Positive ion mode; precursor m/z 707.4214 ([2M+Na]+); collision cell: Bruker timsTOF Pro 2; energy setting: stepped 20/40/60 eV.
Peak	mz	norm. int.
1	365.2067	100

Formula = C18H26N6O
Precursor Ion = C36H52N12NaO2+
Fragments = 365.2067 C18H26N6NaO+
